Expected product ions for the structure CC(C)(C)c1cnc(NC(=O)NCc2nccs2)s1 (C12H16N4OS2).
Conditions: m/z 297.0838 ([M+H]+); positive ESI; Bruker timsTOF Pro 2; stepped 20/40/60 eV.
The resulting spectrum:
>30%: 183.060 [C8H11N2OS+] | 5-30%: 98.006 [C4H4NS+], 115.033 [C4H7N2S+], 126.997 [C4H3N2OS+], 168.036 [C7H8N2OS+] | <5%: 94.053, 139.033 [C6H7N2S+], 140.041 [C6H8N2S+], 153.012, 167.028 [C7H7N2OS+]
